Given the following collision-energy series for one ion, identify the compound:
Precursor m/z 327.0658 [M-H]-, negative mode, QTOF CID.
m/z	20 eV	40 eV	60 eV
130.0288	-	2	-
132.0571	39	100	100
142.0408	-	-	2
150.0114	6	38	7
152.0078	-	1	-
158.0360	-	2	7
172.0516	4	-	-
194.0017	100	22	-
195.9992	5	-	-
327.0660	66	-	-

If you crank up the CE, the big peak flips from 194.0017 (C9H5ClNO2-) to 132.0571 (C7H6N3-).
Elemental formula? C16H13ClN4O2. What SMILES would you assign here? c1(C(=O)NCC(=O)Nc2nc3ccccc3[nH]2)cccc(Cl)c1. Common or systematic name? N-(1H-1,3-benzodiazol-2-yl)-2-[(3-chlorophenyl)formamido]acetamide.
